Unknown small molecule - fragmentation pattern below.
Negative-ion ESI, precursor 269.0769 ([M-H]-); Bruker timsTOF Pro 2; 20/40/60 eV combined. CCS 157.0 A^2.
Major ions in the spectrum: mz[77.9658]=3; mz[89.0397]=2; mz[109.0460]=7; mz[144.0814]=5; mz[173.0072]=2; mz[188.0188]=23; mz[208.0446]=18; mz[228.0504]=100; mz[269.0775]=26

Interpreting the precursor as [M-H]- gives M = 269.0769 + 1.0073, i.e. 270.0842 Da.
Considering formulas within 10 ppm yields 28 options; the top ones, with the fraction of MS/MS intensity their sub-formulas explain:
C10H9F3N6 +0.4 ppm, 95%
C12H15FN2O2S +1.3 ppm, 100%
C9H16F2N2O3S -2.9 ppm, 99%
C7H16ClFN6S +4.5 ppm, 97%
C9H13F3N2O4 +5.3 ppm, 97%
The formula C12H15FN2O2S best accounts for the observed fragments, at +1.3 ppm and RDBE 6.
Fragment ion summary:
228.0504 C10H11FNO2S-, loss of C2H3N
208.0446 C10H10NO2S-, loss of C2H4FN
188.0188 C7H7FNO2S-, loss of C5H7N
109.0460 C7H6F-, loss of C5H8N2O2S
So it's CCC(CC#N)NS(=O)(=O)c1c(C)cccc1F, which fits C12H15FN2O2S.
Any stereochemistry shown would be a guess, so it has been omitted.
